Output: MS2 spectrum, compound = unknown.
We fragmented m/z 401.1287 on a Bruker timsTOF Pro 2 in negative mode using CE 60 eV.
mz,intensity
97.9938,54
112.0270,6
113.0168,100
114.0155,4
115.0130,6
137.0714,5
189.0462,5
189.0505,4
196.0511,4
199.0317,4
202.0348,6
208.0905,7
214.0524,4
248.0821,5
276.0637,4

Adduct [M+HCOO]- -> M = 401.1287 - 44.9982 = 356.1305 Da
Of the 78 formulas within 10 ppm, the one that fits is C18H20N4O2S (-0.6 ppm, RDBE 11).
Which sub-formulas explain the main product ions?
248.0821 C15H10N3O-, loss of C4H11NO3S
189.0462 C13H5N2-, loss of C6H16N2O4S
137.0714 C7H9N2O-, loss of C12H12N2O3S
113.0168 C4H5N2S-, loss of C15H16N2O4
112.0270 C4H4N2O2-, loss of C15H17N2O2S
Note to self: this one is C(=O)(CN(CC#CC)C(=O)c1cccc(-n2ccnc2SC)c1)NC, C18H20N4O2S.
